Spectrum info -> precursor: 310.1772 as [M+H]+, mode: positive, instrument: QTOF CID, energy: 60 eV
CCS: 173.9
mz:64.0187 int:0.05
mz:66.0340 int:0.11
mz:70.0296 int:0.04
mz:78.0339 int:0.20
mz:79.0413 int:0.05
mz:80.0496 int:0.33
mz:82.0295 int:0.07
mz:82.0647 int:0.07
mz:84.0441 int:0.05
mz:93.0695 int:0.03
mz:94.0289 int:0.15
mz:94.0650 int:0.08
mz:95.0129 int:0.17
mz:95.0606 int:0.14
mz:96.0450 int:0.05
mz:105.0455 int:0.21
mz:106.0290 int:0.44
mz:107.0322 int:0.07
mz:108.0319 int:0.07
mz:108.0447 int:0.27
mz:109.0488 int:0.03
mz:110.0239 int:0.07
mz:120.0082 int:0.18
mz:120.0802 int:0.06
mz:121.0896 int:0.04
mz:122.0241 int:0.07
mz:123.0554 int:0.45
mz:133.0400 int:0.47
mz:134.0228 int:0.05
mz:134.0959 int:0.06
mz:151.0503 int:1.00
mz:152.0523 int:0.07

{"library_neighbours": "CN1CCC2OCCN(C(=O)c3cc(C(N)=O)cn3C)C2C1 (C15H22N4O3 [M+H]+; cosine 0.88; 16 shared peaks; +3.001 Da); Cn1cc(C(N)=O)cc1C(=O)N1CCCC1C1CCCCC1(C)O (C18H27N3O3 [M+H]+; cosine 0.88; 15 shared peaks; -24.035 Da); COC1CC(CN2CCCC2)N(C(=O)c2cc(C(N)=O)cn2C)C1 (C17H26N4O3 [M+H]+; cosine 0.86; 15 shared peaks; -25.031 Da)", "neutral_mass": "309.1689", "formula": "C15H23N3O4", "precursor_ion": "C15H24N3O4+", "fragments": "151.0503 C7H7N2O2+; 133.0400 C7H5N2O+; 123.0554 C6H7N2O+; 106.0290 C6H4NO+; 80.0496 C5H6N+", "smiles": "COCC1CN(C(=O)c2cc(C(N)=O)cn2C)CC(C)(C)O1"}
